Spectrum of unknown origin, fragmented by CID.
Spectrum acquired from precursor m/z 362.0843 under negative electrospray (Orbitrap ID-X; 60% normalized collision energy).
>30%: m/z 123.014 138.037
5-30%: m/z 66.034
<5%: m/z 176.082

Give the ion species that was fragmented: [M+Cl]-
Which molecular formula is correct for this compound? C16H17N5OS
Total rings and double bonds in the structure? 11
What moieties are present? amide, thioether, benzene ring, imidazole
Predicted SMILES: CSc1ccc(NC(=O)CCNc2cnc3cnccn23)cc1
Title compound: 3-({IMIDAZO[1,2-A]PYRAZIN-3-YL}AMINO)-N-[4-(METHYLSULFANYL)PHENYL]PROPANAMIDE
